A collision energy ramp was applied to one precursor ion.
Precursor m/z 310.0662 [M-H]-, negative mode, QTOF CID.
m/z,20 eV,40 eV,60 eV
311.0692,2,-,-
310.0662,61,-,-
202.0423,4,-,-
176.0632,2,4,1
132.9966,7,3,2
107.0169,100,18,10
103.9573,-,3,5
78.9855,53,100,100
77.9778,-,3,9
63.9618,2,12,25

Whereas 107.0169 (C3H7O2S-) is the most intense fragment under gentle conditions, 78.9855 (CH3O2S-) prevails under harsh ones.
Peak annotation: 107.0169 C3H7O2S-; 78.9855 CH3O2S-; 63.9618 O2S-. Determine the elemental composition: C13H14FN3O3S. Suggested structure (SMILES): CCS(=O)(=O)CC(=O)Nc1ccc(-n2cccn2)c(F)c1.
